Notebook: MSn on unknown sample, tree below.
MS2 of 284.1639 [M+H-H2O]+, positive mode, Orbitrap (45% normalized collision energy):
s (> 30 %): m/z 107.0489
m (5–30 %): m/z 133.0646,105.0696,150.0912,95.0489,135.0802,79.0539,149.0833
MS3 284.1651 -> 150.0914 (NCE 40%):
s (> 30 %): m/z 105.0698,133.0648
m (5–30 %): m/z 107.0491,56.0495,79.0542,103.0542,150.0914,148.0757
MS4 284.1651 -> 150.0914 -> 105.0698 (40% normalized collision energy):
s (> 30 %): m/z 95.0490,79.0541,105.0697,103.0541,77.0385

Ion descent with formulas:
C18H22NO2+ -(C9H10O)-> C9H12NO+ -(CH3NO)-> C8H9+
Question: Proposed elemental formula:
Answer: C18H23NO3
Question: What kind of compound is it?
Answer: Benzenoids > Benzene and substituted derivatives > Phenylpropanes
Question: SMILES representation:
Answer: CC(COc1ccccc1)NC(C)C(O)c1ccc(O)cc1
Question: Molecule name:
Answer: isoxsuprine
